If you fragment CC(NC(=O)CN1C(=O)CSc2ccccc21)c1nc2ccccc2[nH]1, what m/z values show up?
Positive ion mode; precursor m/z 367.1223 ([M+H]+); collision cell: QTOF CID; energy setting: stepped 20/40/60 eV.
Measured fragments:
S (above 30% of base peak): 145.0766 / 150.0378 / 367.1230
M (5-30%): 117.0577 / 178.0328 / 162.1033 / 206.0277 / 92.0496
W (below 5%): 119.0610 / 109.0109 / 152.0344
CCS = 184.2
